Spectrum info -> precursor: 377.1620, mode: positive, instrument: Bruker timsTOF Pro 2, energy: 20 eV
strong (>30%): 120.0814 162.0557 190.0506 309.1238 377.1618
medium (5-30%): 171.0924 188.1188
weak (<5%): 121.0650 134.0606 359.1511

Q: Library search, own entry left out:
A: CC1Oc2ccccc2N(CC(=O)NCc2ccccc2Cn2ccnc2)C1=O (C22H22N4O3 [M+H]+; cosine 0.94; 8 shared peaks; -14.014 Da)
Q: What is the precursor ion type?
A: [M+H]+
Q: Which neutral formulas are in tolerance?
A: C17H29Cl2F3O (-0.1 ppm), C13H22ClFN8O2 (+2.4 ppm), C21H20N4O3 (+3.1 ppm), C10H22F2N6O7 (+7.8 ppm); 100 CHNOPSFCl formulas within 10 ppm
Q: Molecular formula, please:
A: C21H20N4O3
Q: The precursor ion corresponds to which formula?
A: C21H21N4O3+
Q: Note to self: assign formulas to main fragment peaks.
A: 309.1238 C18H17N2O3+, 190.0506 C10H8NO3+, 162.0557 C9H8NO2+
Q: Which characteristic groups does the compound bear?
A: amide; lactam; benzene ring; pyrazole
Q: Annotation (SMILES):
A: c12ccccc1N(CC(=O)NCc1ccccc1Cn1cccn1)C(=O)CO2
Q: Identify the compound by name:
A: 2-(3-oxo-3,4-dihydro-2H-1,4-benzoxazin-4-yl)-N-({2-[(1H-pyrazol-1-yl)methyl]phenyl}methyl)acetamide
